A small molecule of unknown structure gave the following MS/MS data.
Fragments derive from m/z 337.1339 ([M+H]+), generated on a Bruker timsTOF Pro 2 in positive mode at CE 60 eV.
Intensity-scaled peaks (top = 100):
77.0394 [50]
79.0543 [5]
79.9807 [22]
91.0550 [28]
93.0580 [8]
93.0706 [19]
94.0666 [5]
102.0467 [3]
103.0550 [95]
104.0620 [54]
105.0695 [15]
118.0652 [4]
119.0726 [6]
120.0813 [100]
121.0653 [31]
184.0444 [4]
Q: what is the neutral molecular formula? C15H20N4O3S. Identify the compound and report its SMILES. O=S(N)(=O)c1ccc(C(C)N(C)Cc2nc(C3CC3)no2)cc1.
